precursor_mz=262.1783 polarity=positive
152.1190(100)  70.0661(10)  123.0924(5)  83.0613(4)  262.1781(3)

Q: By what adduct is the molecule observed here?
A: [M+H]+
Q: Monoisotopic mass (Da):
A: 261.1702
Q: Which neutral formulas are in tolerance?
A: C12H19N7 (+3.2 ppm), C11H24ClN5 (-3.8 ppm), C11H23N3O4 (+8.3 ppm); 7 CHNOPSFCl formulas within 10 ppm
Q: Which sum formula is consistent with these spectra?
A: C12H19N7
Q: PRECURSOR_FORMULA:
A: C12H20N7+
Q: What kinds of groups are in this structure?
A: secondary amine, pyrazole
Q: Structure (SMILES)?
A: Cc1cnn(CC(C)NCc2nnnn2C2CC2)c1
Q: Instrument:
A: Bruker timsTOF Pro 2
Q: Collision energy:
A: 20 eV
Q: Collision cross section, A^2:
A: 161.2
